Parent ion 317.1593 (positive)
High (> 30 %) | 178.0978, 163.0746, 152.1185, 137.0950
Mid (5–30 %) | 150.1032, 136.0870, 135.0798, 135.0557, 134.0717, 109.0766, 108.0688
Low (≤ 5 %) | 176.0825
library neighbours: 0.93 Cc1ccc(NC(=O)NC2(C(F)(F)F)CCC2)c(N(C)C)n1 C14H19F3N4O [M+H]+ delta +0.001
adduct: [M+H]+
neutral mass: 316.1511
formula: C14H19F3N4O
fragments: 178.0978 C9H12N3O+; 176.0825 C9H10N3O+; 152.1185 C8H14N3+; 136.0870 C7H10N3+; 135.0557 C7H7N2O+; 134.0717 C7H8N3+; 109.0766 C6H9N2+
smiles: Cc1ccc(NC(=O)NCC2CC2C(F)(F)F)c(N(C)C)n1
instrument: Bruker timsTOF Pro 2
collision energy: 40 eV
